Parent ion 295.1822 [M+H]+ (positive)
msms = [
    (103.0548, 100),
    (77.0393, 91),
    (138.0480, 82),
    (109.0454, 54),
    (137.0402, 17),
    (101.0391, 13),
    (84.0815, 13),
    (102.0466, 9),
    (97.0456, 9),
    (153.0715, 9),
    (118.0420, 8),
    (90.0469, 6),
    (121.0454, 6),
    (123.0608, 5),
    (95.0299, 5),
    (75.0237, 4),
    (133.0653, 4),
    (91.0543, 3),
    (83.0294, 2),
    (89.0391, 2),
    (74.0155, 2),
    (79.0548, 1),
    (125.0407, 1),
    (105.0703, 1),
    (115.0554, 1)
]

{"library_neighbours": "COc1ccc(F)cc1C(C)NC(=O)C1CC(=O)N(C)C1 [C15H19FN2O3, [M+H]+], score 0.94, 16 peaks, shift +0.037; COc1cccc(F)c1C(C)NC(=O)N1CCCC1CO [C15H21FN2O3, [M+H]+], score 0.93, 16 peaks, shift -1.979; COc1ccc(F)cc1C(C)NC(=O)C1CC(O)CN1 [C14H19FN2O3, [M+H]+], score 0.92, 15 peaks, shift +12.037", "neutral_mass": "294.1744", "candidate_formulas": "C18H27ClO (-0.4 ppm), C16H23FN2O2 (+1.9 ppm), C14H28FO3P (-3.7 ppm), C9H20F2N8O (+7.2 ppm); 13 CHNOPSFCl formulas within 10 ppm", "formula": "C16H23FN2O2", "smiles": "COc1ccc(F)cc1C(C)NC1CCN(C(C)=O)CC1", "name": "1-(4-{[1-(5-fluoro-2-methoxyphenyl)ethyl]amino}piperidin-1-yl)ethan-1-one", "instrument": "Bruker timsTOF Pro 2", "collision_energy": "60 eV", "ccs": "169.1"}
